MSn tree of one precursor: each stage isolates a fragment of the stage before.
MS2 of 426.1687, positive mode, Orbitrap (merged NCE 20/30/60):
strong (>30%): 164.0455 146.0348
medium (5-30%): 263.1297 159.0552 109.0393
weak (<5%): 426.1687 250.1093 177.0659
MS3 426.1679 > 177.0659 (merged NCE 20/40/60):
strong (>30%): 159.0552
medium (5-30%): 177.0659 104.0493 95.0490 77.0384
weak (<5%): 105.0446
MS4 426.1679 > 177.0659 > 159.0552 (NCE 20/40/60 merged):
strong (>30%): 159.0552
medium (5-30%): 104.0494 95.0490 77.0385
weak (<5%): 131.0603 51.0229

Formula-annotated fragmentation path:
C23H20N7O2+ -(C14H11N5)-> C9H9N2O2+ -(H2O)-> C9H7N2O+
What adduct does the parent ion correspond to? [M+H]+
Provide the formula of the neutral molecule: C23H19N7O2
Annotation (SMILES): Cc1cc(NC(=O)c2nn(C)c3ccccc23)ccc1NC(=O)c1cnn2cccnc12
